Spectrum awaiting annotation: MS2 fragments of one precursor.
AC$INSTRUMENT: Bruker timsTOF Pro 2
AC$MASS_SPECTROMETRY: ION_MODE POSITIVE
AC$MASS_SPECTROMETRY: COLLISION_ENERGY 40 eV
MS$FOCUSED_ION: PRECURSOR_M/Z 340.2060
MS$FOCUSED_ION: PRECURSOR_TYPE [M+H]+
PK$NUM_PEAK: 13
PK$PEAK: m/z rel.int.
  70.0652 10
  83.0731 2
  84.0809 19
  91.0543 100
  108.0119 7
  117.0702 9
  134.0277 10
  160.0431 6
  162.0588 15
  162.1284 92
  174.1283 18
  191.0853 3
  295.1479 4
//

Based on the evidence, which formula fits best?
C17H29N3O2S
Substructures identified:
secondary amine, tertiary amine, sulfonamide, benzene ring, piperidine
Report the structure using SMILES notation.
C(NC1CCN(S(C)(=O)=O)CC1)C(Cc1ccccc1)N(C)C
Common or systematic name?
N-[2-(dimethylamino)-3-phenylpropyl]-1-methanesulfonylpiperidin-4-amine
